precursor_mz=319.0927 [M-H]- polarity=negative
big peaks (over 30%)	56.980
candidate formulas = C16H17FN2O2S (+1.6 ppm), C21H14F2O (-4.0 ppm), C13H16ClF3N4 (-4.9 ppm); 31 CHNOPSFCl formulas within 5 ppm
formula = C16H17FN2O2S
precursor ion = C16H16FN2O2S-
instrument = Orbitrap ID-X
collision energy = NCE 60%
